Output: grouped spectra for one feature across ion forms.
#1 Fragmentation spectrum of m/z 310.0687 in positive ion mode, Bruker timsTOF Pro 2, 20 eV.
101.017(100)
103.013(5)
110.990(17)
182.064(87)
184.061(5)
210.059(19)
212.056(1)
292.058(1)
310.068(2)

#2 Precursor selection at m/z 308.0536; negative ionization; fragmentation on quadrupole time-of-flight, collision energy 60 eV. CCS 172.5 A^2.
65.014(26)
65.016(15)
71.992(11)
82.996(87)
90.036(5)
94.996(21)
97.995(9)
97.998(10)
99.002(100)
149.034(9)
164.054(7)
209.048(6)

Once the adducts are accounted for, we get 309.0614 from 310.0687 as [M+H]+, 309.0609 from 308.0536 as [M-H]-.
Formula:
C13H15N3O2S2
Determine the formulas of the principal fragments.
from the [M-H]- precursor, 164.054 C9H10NS-, 99.002 C3H3N2S-, 97.995 C3H2N2S-, 94.996 C5H3S-, 82.996 C4H3S-
Deduced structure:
c1ccc(C(=O)NC(C(=O)Nc2nccs2)C(C)C)s1
